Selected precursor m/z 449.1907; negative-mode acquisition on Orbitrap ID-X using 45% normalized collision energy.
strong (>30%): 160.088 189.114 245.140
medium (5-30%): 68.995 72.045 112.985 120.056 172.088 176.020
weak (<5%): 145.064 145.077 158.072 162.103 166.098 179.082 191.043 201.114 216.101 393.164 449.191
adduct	[M-H]-
formula	C21H25F3N6O2
class	Organoheterocyclic compounds / Pyridopyrimidines
name	Leniolisib
smiles	CCC(=O)N1CCC(Nc2ncnc3c2CN(c2cnc(OC)c(C(F)(F)F)c2)CC3)C1
